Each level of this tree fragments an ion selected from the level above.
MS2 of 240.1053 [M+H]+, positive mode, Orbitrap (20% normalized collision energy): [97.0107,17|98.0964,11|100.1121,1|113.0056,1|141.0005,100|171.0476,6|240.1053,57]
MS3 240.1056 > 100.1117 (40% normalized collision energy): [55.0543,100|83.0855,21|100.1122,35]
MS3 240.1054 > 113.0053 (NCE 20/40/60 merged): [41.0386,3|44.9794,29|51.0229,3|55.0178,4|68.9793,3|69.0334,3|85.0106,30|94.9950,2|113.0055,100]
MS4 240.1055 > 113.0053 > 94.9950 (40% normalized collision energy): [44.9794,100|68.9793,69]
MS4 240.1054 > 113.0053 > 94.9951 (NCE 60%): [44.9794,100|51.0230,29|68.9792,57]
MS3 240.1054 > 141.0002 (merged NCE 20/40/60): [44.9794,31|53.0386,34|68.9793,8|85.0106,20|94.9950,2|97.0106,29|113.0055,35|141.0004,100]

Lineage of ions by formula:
C12H18NO2S+ -(C6H4O2S)-> C6H14N+
C12H18NO2S+ -(C7H13NO)-> C5H5OS+ -(H2O)-> C5H3S+
C12H18NO2S+ -(C7H13NO)-> C5H5OS+ -(H2O)-> C5H3S+
C12H18NO2S+ -(C6H13N)-> C6H5O2S+
formula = C12H17NO2S
smiles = CC1CCCN(Cc2ccc(C(=O)O)s2)C1
